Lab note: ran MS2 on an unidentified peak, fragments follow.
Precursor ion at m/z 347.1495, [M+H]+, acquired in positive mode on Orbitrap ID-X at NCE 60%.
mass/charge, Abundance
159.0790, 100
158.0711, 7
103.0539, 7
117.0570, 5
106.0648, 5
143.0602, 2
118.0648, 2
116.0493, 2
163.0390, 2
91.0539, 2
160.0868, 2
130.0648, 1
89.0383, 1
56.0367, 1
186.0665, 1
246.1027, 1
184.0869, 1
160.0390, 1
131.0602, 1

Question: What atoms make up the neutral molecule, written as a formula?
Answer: C20H18N4O2
Question: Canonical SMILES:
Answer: CC(=O)N1c2nc(-c3ccccc3)cn2N(C(C)=O)C1c1ccccc1
